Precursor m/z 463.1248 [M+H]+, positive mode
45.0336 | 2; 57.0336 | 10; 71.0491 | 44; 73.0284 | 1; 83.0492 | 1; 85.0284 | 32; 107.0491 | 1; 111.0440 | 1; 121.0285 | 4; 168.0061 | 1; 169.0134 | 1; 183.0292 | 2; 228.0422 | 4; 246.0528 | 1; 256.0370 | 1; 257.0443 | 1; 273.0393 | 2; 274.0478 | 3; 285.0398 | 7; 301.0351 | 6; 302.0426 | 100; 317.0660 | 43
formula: C22H22O11
fragments: 317.0660 C16H13O7+, 302.0426 C15H10O7+, 301.0351 C15H9O7+, 285.0398 C15H9O6+, 274.0478 C14H10O6+, 85.0284 C4H5O2+, 71.0491 C4H7O+, 57.0336 C3H5O+
neutral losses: C6H10O4 (an anhydro-deoxyhexose) to 317.0660
class: Flavonoids / Flavonoid glycosides
groups: phenol, alcohol, methoxy, glycoside, benzene ring
smiles: COc1cc(O)c2c(=O)c(OC3OC(C)C(O)C(O)C3O)c(-c3ccc(O)cc3)oc2c1O
instrument: Orbitrap ID-X
collision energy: NCE 60
